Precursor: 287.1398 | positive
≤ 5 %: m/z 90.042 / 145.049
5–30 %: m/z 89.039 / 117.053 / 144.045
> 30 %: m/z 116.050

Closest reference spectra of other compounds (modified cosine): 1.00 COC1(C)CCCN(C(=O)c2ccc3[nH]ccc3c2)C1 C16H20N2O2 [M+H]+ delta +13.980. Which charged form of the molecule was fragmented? [M+H]+. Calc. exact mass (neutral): 286.1317. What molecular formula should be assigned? C16H18N2O3. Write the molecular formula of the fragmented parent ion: C16H19N2O3+. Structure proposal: COC(=O)C1(NC(=O)c2cccc3cc[nH]c23)CCCC1. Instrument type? Bruker timsTOF Pro 2. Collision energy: 60 eV. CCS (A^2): 165.2.
